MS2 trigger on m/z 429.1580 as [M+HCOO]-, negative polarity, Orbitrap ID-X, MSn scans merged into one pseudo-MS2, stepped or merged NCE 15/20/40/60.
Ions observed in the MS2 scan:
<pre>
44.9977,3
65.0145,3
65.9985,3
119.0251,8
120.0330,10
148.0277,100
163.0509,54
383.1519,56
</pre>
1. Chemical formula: C20H21FN4O3
2. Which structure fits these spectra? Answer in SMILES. Cn1c(=O)oc2cc(NC(=O)NCC3CCN(c4ccc(F)cc4)C3)ccc21
3. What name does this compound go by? 1-{[1-(4-fluorophenyl)pyrrolidin-3-yl]methyl}-3-(3-methyl-2-oxo-2,3-dihydro-1,3-benzoxazol-6-yl)urea
